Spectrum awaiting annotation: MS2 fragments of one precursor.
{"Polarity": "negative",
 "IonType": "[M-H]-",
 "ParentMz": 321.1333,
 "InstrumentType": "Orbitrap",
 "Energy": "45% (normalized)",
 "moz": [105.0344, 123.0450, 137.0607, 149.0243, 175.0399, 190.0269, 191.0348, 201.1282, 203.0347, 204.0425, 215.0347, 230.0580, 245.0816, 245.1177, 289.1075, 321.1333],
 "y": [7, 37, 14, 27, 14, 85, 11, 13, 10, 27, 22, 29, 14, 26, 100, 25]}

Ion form [M-H]-; neutral M computed as 321.1333 + 1.0073 = 322.1406.
The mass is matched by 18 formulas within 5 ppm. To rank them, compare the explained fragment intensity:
C17H22O6 -3.3 ppm, 95%
C15H24F2O3S -2.6 ppm, 88%
C11H23N4O5P -0.1 ppm, 86%
C10H19FN6O5 +1.5 ppm, 65%
Selected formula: C17H22O6 (error -3.3 ppm, RDBE 7).
Consistent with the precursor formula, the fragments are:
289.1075 C16H17O5-, loss of methanol (CH4O)
245.1177 C15H17O3-, loss of C2H4O3
245.0816 C14H13O4-, loss of C3H8O2
Annotation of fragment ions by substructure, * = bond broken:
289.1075 *C1CCCC(C)OC(=O)Cc2cc(O)cc(O)c2C(=O)C1
Here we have 11-beta-methoxycurvularin, C17H22O6, whose SMILES is COC1CCCC(C)OC(=O)Cc2cc(O)cc(O)c2C(=O)C1.
The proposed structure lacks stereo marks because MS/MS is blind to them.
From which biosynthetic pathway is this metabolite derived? Polyketides; Macrolides
Identify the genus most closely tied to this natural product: Penicillium
